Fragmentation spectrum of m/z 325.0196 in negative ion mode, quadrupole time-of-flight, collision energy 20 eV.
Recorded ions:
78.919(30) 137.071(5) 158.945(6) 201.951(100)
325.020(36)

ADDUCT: [M-H]-
FORMULA: C13H15BrN2O3
GROUPS: amide, furan, aryl bromide
SMILES: CCc1noc(C)c1CNC(=O)c1cc(C)c(Br)o1
